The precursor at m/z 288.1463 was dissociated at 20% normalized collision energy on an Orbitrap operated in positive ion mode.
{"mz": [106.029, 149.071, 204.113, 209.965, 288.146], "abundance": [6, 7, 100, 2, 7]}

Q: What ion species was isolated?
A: [M+H]+
Q: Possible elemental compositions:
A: C11H18FN5O3 (-1.2 ppm), C14H17N5O2 (+2.8 ppm), C10H22FNO7 (+3.5 ppm), C14H25NOS2 (+4.4 ppm); 9 CHNOPSFCl formulas within 5 ppm
Q: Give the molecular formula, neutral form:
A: C14H17N5O2
Q: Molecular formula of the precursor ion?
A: C14H18N5O2+
Q: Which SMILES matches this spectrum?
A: Cc1nc(CN2CCN(C(=O)c3cccnc3)CC2)no1
